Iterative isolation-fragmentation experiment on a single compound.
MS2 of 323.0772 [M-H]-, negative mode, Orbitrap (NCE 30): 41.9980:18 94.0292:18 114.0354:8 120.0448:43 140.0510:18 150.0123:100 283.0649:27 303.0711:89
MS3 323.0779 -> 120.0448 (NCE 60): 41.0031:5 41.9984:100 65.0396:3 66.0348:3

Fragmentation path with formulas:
C14H13F2N4OS- -(C7H7F2N3S)-> C7H6NO-
{"formula": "C14H14F2N4OS", "smiles": "O=C(NC1CN(c2ncnc3ccsc23)C1)C1CC(F)(F)C1"}
